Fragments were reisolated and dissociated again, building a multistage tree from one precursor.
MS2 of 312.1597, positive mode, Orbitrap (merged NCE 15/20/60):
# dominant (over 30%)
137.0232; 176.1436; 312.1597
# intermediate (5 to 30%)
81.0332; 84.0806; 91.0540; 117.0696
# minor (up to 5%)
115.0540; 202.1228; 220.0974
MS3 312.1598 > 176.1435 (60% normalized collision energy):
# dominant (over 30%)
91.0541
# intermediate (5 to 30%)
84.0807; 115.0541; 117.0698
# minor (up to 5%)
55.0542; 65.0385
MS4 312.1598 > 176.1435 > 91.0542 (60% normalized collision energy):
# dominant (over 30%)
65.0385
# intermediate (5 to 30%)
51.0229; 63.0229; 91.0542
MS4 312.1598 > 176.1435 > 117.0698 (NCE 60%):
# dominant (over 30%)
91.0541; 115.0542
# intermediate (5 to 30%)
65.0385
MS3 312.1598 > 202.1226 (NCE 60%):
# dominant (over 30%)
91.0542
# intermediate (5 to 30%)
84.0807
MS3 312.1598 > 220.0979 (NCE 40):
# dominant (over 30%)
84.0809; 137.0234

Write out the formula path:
C19H22NO3+ -(C7H4O3)-> C12H18N+ -(C5H11N)-> C7H7+
C19H22NO3+ -(C7H4O3)-> C12H18N+ -(C3H9N)-> C9H9+
C19H22NO3+ -(C6H6O2)-> C13H16NO+
C19H22NO3+ -(C7H8)-> C12H14NO3+
Adduct: [M+H]+
Formula: C19H21NO3
Smiles: O=C(c1ccc(O)cc1O)N1CCCCC1Cc1ccccc1
